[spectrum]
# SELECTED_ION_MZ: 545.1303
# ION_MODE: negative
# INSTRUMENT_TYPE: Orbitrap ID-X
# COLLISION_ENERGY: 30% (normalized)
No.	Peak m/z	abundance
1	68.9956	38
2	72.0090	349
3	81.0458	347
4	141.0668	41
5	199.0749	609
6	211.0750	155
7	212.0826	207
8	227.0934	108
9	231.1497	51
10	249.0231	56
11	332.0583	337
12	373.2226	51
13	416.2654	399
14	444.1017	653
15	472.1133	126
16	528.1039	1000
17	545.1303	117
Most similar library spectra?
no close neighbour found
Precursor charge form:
[M-H]-
Neutral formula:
C25H22ClF3N6O3
Composition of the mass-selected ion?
C25H21ClF3N6O3-
So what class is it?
Carboxylic acids and derivatives / Amino acids, peptides, and analogues
Contained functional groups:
carboxylic acid; primary amine; benzene ring; pyrazole; pyrimidine; trifluoromethyl; aryl chloride
Structure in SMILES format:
c1cc(C(Oc2cc(-c3ccc(CC(N)C(=O)O)cc3)nc(N)n2)C(F)(F)F)c(-n2ccc(C)n2)cc1Cl
Common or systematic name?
Telotristat
